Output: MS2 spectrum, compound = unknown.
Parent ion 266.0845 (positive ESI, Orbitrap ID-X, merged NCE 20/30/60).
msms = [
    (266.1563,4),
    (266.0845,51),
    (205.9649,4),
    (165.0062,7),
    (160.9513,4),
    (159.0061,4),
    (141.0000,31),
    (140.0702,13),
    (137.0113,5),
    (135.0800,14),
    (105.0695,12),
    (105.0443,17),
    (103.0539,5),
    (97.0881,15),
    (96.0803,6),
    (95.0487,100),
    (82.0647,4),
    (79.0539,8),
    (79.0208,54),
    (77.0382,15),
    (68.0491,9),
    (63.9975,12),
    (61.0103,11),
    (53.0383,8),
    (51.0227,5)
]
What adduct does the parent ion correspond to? [M+H-H2O]+. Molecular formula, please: C13H17NO4S. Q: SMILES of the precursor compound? O=C(O)CC1CCCN(S(=O)(=O)c2ccccc2)C1.
